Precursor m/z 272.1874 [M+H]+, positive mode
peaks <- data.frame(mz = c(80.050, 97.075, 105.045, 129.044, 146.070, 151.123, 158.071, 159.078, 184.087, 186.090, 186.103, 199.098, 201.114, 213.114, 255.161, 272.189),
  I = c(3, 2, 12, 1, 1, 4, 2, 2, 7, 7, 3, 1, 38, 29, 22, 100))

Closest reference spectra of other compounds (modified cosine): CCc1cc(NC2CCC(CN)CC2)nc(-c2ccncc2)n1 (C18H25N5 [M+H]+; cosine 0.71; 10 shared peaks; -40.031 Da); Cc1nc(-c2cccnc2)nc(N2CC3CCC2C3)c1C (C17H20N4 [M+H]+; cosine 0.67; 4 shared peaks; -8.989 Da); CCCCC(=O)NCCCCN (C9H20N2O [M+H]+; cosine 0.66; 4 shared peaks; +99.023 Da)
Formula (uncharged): C15H21N5
Peak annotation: 255.161 C15H19N4+; 213.114 C12H13N4+; 201.114 C11H13N4+; 186.090 C10H10N4+; 105.045 C6H5N2+
Which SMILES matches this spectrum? CCc1cc(NCC(C)CN)nc(-c2ccncc2)n1
Instrument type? Bruker timsTOF Pro 2
Collision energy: 20/40/60 eV combined
CCS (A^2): 171.0
